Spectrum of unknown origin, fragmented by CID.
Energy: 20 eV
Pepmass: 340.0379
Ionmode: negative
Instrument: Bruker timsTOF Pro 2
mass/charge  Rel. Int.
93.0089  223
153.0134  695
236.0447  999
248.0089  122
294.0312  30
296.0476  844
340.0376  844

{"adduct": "[M-H]-", "precursor_ion": "C14H9F3N3O2S-", "formula": "C14H10F3N3O2S", "rdbe": "10", "groups": "amide; thioether; benzene ring; pyrimidine; trifluoromethyl", "smiles": "O=C(Nc1cccc(C(F)(F)F)c1)c1cnc2n(c1=O)CCS2"}
